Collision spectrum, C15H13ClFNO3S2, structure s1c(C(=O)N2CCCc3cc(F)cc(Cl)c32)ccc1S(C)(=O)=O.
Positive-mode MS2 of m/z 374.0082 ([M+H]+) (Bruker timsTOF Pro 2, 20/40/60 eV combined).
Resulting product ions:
374.0088=999 "C15H14ClFNO3S2+"; 188.9677=875 "C6H5O3S2+"; 97.9827=305; 126.9852=198; 150.0717=167 "C9H9FN+"; 135.0484=110; 183.9962=83 "C8H4ClFNO+"; 212.0276=57 "C10H8ClFNO+"; 69.9877=55; 149.0638=47; 148.0562=44 "C9H7FN+"; 68.9800=43; 177.0590=39; 130.0658=38; 184.0327=33 "C9H8ClFN+"; 125.9776=32
CCS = 178.2
